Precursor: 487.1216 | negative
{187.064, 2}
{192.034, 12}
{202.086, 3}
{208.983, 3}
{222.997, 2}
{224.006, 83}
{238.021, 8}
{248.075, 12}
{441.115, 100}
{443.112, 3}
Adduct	[M+HCOO]-
Candidate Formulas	C22H23ClN4O2S (+0.8 ppm), C21H25Cl2FN2O3 (+1.7 ppm), C19H20F6O5 (+4.3 ppm), C19H23FN2O7S (+5.4 ppm), C11H27FN4O9S2 (+6.9 ppm); 302 CHNOPSFCl formulas within 10 ppm
Formula	C22H23ClN4O2S
Fragments	441.115 C22H22ClN4O2S-, 248.075 C13H14NO2S-, 224.006 C9H7ClN3S-
Smiles	COc1ccc(C(NC(=O)CSc2nnc(-c3ccc(Cl)cc3)n2C)C2CC2)cc1
Instrument	Bruker timsTOF Pro 2
Collision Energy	stepped 20/40/60 eV
Ccs	212.2
